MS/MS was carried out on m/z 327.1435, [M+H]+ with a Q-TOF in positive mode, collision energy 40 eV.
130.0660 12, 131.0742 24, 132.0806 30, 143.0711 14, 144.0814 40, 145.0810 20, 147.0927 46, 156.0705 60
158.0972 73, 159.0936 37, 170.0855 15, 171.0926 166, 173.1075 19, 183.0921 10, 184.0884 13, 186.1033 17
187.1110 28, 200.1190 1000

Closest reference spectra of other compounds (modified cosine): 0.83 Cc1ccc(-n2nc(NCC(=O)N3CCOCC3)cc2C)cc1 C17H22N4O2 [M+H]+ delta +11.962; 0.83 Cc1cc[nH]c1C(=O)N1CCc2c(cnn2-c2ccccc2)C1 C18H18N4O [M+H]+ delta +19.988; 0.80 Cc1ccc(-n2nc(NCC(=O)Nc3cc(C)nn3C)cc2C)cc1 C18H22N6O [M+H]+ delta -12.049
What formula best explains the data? C15H17F3N4O
List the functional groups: amide, benzene ring, pyrazole, trifluoromethyl
Title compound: 2-{[5-methyl-1-(4-methylphenyl)-1H-pyrazol-3-yl]amino}-N-(2,2,2-trifluoroethyl)acetamide
Candidate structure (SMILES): Cc1ccc(-n2nc(NCC(=O)NCC(F)(F)F)cc2C)cc1
